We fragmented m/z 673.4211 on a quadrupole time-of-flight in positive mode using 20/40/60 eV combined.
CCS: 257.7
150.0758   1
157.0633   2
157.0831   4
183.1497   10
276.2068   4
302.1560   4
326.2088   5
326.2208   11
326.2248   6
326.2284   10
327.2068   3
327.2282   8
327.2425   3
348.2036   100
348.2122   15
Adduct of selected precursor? [2M+Na]+. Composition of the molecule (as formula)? C20H27N3O. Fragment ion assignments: 348.2036 C20H27N3NaO+, 183.1497 C10H19N2O+. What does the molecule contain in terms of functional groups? amide; tertiary amine; benzene ring; pyridine; piperazine. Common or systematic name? 2,2-dimethyl-1-{4-[(2-methylquinolin-4-yl)methyl]piperazin-1-yl}propan-1-one. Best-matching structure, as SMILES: Cc1cc(CN2CCN(C(=O)C(C)(C)C)CC2)c2ccccc2n1.
